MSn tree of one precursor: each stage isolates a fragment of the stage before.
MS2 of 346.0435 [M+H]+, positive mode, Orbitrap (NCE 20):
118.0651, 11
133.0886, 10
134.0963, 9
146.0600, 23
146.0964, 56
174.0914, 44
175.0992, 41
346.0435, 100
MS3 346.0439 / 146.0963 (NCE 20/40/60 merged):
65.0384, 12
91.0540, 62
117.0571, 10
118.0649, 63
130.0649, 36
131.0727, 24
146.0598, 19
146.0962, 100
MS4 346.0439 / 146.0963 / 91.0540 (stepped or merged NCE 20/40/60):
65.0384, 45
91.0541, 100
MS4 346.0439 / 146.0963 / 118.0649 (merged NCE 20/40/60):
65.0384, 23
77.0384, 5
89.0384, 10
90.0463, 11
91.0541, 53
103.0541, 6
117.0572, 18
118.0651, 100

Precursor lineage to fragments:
C17H17BrNO2+, minus C7H5BrO2 gives C10H12N+, minus C3H5N gives C7H7+
C17H17BrNO2+, minus C7H5BrO2 gives C10H12N+, minus C2H4 gives C8H8N+
Top-ranked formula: C17H16BrNO2. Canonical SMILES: O=C(COc1ccc(Br)cc1)N1CCCc2ccccc21.
